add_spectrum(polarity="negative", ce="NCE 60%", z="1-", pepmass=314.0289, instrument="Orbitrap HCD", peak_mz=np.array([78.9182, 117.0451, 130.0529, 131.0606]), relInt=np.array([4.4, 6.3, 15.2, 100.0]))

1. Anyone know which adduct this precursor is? [M-H]-
2. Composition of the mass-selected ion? C15H13BrN3-
3. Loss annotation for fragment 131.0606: C7H6BrN
4. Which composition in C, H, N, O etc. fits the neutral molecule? C15H14BrN3
5. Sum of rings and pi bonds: 10
6. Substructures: secondary amine, benzene ring, imidazole, aryl bromide
7. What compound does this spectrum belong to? 1H-benzimidazol-2-yl-N-(4-bromobenzyl)methanamine
8. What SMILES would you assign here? Brc1ccc(CNCc2nc3ccccc3[nH]2)cc1
